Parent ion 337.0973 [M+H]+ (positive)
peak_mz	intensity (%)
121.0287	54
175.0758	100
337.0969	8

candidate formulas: C13H14FN6O2P (+0.1 ppm), C14H16N4O4S (+2.4 ppm), C8H18F2N4O6S (-4.4 ppm), C11H17F5N2O2S (-9.1 ppm), C13H15F3N2O5 (-9.8 ppm); 95 CHNOPSFCl formulas within 10 ppm
formula: C14H16N4O4S
fragments: 175.0758 C11H11O2+, 121.0287 C7H5O2+
smiles: CS(=O)(=O)c1nnc(NC(=O)c2ccc(OCC3CC3)cc2)[nH]1
instrument: Bruker timsTOF Pro 2
collision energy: 20 eV
ccs: 186.3
